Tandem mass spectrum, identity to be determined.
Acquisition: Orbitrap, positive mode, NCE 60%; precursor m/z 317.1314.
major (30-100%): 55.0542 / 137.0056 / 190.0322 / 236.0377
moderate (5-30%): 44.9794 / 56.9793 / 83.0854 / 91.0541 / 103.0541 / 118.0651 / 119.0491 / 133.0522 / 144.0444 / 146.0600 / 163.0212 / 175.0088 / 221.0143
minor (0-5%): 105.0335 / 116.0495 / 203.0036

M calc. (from [M+H]+): 317.1314 - 1.0073 = 316.1241 Da
Only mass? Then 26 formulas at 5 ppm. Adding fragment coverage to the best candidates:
C17H20N2O2S -1.3 ppm, 73%
C8H22FN6O2PS -1.7 ppm, 47%
C10H17FN8OS +3.5 ppm, 72%
C14H21FN2O3S -5.0 ppm, 53%
Note: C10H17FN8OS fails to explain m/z 203.0036, but C17H20N2O2S accounts for it as C10H5NO2S+.
best_formula=C17H20N2O2S ppm_error=-1.3 rdbe=9
Identify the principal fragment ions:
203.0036 C10H5NO2S+, loss of C7H16N
190.0322 C10H8NOS+, loss of C7H13NO
175.0088 C9H5NOS+, loss of C8H16NO
105.0335 C7H5O+, loss of C10H16N2OS
91.0541 C7H7+, loss of C10H14N2O2S
83.0854 C6H11+, loss of C11H10N2O2S
55.0542 C4H7+, loss of C13H14N2O2S
Pieces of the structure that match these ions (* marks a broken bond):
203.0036 *Oc1ccccc1-c1nc(C(*)=O)cs1
190.0322 *c1csc(-c2ccccc2OC)n1
175.0088 *Oc1ccccc1-c1nc(*)cs1
105.0335 *c1ccccc1OC
The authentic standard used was N-cyclohexyl-2-(2-methoxyphenyl)-1,3-thiazole-4-carboxamide, C17H20N2O2S, SMILES COc1ccccc1-c1nc(C(=O)NC2CCCCC2)cs1.
